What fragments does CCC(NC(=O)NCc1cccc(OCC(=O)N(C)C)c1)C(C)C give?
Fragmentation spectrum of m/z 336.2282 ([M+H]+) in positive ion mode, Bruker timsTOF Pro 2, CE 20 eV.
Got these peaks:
strong (>30%): 209.1290 192.1025
medium (5-30%): 164.1075 121.0651
weak (<5%): 102.1281
